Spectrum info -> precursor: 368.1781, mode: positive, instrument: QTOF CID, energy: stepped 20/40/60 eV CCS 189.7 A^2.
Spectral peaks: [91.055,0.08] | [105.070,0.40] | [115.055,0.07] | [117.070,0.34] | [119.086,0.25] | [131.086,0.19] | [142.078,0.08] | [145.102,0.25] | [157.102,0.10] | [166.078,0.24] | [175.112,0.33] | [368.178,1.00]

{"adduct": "[M+H]+", "fragments": "175.112 C12H15O+, 145.102 C11H13+, 119.086 C9H11+, 117.070 C9H9+, 105.070 C8H9+", "formula": "C21H22FN3O2", "groups": "amide, benzene ring, imidazole, aryl fluoride", "smiles": "Cc1ccc(C2(C(=O)Nc3nc4cc(F)ccc4n3C)CCOCC2)cc1"}
